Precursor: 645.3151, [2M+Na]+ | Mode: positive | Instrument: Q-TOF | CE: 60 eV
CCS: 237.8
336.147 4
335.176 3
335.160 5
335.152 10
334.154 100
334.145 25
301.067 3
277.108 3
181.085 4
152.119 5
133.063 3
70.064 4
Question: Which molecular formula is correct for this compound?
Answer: C18H21N3O2
Question: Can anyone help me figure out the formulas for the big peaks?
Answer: 152.119 C8H14N3+; 70.064 C4H8N+
Question: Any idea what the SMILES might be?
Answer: Cn1cc(C2CCCN2C(=O)C2COc3ccccc3C2)cn1
Question: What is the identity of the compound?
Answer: 4-[1-(3,4-dihydro-2H-1-benzopyran-3-carbonyl)pyrrolidin-2-yl]-1-methyl-1H-pyrazole
